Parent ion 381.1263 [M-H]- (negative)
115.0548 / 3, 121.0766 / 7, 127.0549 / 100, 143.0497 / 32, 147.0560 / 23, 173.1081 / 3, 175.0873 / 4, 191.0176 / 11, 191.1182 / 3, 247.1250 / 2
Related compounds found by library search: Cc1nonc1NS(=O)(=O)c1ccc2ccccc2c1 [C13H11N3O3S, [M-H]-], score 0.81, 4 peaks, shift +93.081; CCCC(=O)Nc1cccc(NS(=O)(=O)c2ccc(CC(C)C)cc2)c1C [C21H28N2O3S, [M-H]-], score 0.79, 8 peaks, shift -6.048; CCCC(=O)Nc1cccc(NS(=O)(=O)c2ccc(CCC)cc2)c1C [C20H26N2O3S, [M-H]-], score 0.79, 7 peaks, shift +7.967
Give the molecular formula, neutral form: C21H22N2O3S
Connectivity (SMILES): CCCC(=O)Nc1cccc(NS(=O)(=O)c2ccc3ccccc3c2)c1C
So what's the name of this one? N-[2-methyl-3-(naphthalene-2-sulfonamido)phenyl]butanamide
MS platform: Bruker timsTOF Pro 2
Energy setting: 60 eV
CCS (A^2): 192.5
